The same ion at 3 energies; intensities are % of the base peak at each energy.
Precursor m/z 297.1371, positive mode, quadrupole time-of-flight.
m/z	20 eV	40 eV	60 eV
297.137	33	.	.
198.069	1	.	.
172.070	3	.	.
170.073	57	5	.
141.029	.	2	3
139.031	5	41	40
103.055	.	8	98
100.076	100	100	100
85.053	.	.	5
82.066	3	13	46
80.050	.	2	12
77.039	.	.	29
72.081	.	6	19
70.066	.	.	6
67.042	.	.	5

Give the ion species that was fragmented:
[M+H]+
Note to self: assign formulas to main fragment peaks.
170.073 C9H13ClN+; 139.031 C8H8Cl+; 103.055 C8H7+; 100.076 C5H10NO+; 82.066 C5H8N+; 80.050 C5H6N+; 77.039 C6H5+; 72.081 C4H10N+
Which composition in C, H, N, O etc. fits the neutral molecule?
C15H21ClN2O2
Compound:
(2R,3S)-N-[2-(4-chlorophenyl)ethyl]-N,2-dimethylmorpholine-3-carboxamide
Can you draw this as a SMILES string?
CC1OCCNC1C(=O)N(C)CCc1ccc(Cl)cc1
